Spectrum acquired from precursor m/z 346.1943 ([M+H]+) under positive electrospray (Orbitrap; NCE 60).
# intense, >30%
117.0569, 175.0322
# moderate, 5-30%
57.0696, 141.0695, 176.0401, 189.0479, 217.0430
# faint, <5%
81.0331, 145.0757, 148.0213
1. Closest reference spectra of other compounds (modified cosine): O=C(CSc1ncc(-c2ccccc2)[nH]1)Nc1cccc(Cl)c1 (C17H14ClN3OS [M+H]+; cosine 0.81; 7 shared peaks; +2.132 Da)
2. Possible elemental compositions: C19H27N3OS (-1.3 ppm), C11H29ClFN7S (-2.2 ppm), C12H24FN9S (+3.1 ppm), C20H28NO2P (+3.6 ppm); 19 CHNOPSFCl formulas within 5 ppm
3. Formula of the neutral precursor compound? C19H27N3OS
4. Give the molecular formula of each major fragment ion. 217.0430 C11H9N2OS+, 189.0479 C10H9N2S+, 176.0401 C9H8N2S+, 175.0322 C9H7N2S+, 57.0696 C4H9+
5. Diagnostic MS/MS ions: 57.0696 = butyl cation
6. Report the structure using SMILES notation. CC(C)(C)CC(C)(C)NC(=O)CSc1ncc(-c2ccccc2)[nH]1
